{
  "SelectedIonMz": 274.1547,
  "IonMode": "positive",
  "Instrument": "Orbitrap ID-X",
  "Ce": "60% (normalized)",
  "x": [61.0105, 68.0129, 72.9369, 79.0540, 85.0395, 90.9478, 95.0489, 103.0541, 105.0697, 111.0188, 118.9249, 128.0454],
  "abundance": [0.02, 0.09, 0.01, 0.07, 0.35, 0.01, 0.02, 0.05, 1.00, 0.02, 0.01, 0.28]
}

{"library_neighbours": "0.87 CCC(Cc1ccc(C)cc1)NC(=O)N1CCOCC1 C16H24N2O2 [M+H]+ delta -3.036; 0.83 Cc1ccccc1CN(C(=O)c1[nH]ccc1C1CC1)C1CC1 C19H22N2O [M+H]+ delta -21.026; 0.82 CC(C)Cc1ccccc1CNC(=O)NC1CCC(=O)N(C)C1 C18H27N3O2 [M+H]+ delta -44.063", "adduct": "[M+H]+", "candidate_formulas": "C15H19N3O2 (-1.1 ppm), C7H21ClFN7O (-2.2 ppm), C8H19N9S (-3.6 ppm), C10H19F4N3O (+3.7 ppm), C8H16FN9O (+4.5 ppm); 8 CHNOPSFCl formulas within 5 ppm", "formula": "C15H19N3O2", "fragments": "128.0454 C4H6N3O2+, 105.0697 C8H9+, 85.0395 C3H5N2O+", "groups": "benzene ring, pyrimidine", "name": "Mavacamten", "smiles": "CC(Nc1cc(=O)n(C(C)C)c(=O)[nH]1)c1ccccc1"}
